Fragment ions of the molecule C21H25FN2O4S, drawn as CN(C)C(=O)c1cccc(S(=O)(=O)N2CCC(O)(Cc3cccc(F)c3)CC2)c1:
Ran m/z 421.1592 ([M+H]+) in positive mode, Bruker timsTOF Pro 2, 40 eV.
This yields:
m/z       Abund     assignment
82.0650   5         C5H8N+
109.0448  9         C7H6F+
120.0812  4         C8H10N+
147.0607  20        C10H8F+
148.0763  100
161.0775  2         C11H10F+
168.9946  2         C7H5O3S+
175.0919  13        C12H12F+
176.0885  14        C11H11FN+
190.1034  7         C12H13FN+
212.0378  39        C9H10NO3S+
241.0645  67
CCS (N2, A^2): 192.9
